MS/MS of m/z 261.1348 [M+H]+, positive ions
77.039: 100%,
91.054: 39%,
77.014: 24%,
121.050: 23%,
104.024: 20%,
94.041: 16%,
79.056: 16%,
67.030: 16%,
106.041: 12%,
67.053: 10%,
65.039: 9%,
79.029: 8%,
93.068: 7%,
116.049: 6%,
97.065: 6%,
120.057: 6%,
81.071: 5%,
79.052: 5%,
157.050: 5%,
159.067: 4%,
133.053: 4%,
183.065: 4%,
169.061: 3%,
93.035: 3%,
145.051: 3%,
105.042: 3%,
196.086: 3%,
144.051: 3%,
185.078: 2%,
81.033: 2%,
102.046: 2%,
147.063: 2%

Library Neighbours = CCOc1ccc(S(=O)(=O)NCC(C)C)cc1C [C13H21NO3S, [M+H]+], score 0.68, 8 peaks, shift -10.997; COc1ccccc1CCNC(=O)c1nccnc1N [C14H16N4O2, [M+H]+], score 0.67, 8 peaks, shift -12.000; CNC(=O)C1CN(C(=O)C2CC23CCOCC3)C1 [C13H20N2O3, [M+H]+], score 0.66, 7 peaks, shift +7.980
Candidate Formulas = C13H16N4O2 (+0.8 ppm), C13H24OS2 (+2.6 ppm), C10H17FN4O3 (-3.6 ppm), C11H21N2O3P (-5.6 ppm), C8H16F4N4O (+5.8 ppm); 11 CHNOPSFCl formulas within 10 ppm
Formula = C13H16N4O2
Fragments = 121.050 C5H5N4+, 106.041 C5H4N3+, 104.024 C5H2N3+, 94.041 C4H4N3+, 91.054 C7H7+, 77.039 C6H5+, 77.014 C4HN2+, 67.053 C5H7+
Groups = alcohol; nitrile
Smiles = c1nc(C#N)cnc1NC1CC(O)C12CCOCC2
Instrument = Bruker timsTOF Pro 2
Collision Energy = 60 eV
Ccs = 160.9
